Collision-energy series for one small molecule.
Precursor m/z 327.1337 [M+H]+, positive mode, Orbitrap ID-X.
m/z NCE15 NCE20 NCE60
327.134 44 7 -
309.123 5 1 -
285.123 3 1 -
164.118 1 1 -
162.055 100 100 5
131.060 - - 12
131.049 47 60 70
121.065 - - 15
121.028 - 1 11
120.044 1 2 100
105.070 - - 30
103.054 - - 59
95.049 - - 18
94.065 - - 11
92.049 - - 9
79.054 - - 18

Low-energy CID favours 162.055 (C9H8NO2+), whereas high-energy CID favours 120.044 (C7H6NO+).
{"fragments": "162.055 C9H8NO2+, 131.060 C8H7N2+, 131.049 C9H7O+, 121.065 C8H9O+, 121.028 C7H5O2+, 120.044 C7H6NO+, 105.070 C8H9+, 103.054 C8H7+", "formula": "C18H18N2O4", "smiles": "CC(=O)Nc1ccc(C(=O)NCCc2ccc(C(=O)O)cc2)cc1"}
